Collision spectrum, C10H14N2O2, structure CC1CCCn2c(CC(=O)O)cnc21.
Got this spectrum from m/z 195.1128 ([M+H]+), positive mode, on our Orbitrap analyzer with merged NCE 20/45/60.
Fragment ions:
Major, >30% | 195.1128 [C10H15N2O2+],149.1071 [C9H13N2+]
Moderate, 5-30% | 134.0837 [C8H10N2+],69.0696 [C5H9+]
Minor, <5% | 133.0759 [C8H9N2+],123.0914 [C7H11N2+],108.0680 [C6H8N2+],107.0602 [C6H7N2+]
